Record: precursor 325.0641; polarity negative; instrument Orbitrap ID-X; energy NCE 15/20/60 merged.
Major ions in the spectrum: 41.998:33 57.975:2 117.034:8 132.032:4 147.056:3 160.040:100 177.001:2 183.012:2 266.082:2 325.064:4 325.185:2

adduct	[M-H]-
formula	C17H14N2O3S
groups	amide, methoxy, aniline nitrogen, benzene ring, furan
smiles	COc1cccc(NC(=S)NC(=O)c2cc3ccccc3o2)c1
